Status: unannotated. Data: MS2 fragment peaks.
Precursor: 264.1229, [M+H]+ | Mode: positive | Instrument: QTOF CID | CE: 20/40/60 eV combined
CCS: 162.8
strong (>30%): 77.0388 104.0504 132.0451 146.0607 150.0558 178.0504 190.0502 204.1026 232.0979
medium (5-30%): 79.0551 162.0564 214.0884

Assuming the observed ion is [M+H]+, M is 264.1229 - 1.0073 = 263.1156 Da.
There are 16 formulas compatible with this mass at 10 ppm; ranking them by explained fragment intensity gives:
C14H17NO4 -0.5 ppm, 96%
C10H13N7O2 +9.7 ppm, 96%
C7H14FN7O3 +5.4 ppm, 87%
Tie-break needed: C14H17NO4 = C10H13N7O2 on fragment coverage. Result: C14H17NO4 (-0.5 ppm, RDBE 7).
My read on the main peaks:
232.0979 C13H14NO3+, loss of methanol (CH4O)
190.0502 C10H8NO3+, loss of C4H10O
178.0504 C9H8NO3+, loss of C5H10O
146.0607 C9H8NO+, loss of C5H10O3
132.0451 C8H6NO+, loss of C6H12O3
104.0504 C7H6N+, loss of C7H12O4
77.0388 C6H5+, loss of C8H13NO4; phenyl
Putative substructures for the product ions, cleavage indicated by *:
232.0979 *C(C(=O)Nc1ccc(C)c(C(=O)O)c1)C1CC1
190.0502 *C(*)C(=O)Nc1ccc(C)c(C(=O)O)c1
178.0504 *C(=O)Nc1ccc(C)c(C(=O)O)c1
104.0504 *Nc1ccc(C)c(*)c1
Conclusion: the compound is COC(C(=O)Nc1ccc(C)c(C(=O)O)c1)C1CC1, formula C14H17NO4.
